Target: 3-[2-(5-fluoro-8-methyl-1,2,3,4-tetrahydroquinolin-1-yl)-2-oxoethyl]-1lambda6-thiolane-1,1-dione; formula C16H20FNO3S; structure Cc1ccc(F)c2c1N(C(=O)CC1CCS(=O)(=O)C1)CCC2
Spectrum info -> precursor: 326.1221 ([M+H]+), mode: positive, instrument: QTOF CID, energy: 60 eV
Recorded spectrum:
#Peak m/z  I  annotation
138.0720  50  C8H9FN+
148.0570  31  C9H7FN+
149.0659  29
162.0718  52  C10H9FN+
164.0873  61  C10H11FN+
165.0950  39
174.0722  29  C11H9FN+
176.0875  96  C11H11FN+
188.0875  100  C12H11FN+
191.0743  35
202.1030  33  C13H13FN+
232.1134  38  C14H15FNO+
Collision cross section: 170.8
